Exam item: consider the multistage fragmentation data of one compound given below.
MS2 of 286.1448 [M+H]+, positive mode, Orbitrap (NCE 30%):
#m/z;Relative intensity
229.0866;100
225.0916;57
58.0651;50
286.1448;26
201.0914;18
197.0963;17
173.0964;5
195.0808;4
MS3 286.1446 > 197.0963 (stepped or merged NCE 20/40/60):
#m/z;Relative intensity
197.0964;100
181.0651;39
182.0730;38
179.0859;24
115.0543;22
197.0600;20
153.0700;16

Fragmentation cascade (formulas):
C17H20NO3+ -(C3H7NO2)-> C14H13O+
Formula: C17H19NO3
Class: Alkaloids and derivatives > Amaryllidaceae alkaloids > Galanthamine-type amaryllidaceae alkaloids
Smiles: C1=CC23CCN(C)Cc4ccc(OC)c(c42)OC3CC1=O
Name: Galanthaminone
Main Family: Amaryllidaceae
